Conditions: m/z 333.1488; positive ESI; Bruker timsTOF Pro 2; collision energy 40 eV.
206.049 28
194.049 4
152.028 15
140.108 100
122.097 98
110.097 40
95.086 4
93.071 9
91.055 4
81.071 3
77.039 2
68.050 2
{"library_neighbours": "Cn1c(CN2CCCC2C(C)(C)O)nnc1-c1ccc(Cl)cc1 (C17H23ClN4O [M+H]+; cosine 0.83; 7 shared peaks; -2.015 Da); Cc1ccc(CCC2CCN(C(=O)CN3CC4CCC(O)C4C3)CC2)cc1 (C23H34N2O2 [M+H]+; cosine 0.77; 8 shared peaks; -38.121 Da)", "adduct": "[M+H]+", "formula": "C17H21ClN4O", "groups": "alcohol; tertiary amine; benzene ring; pyrrolidine; aryl chloride", "smiles": "Cn1c(CN2CCC(O)(C3CC3)C2)nnc1-c1ccc(Cl)cc1"}
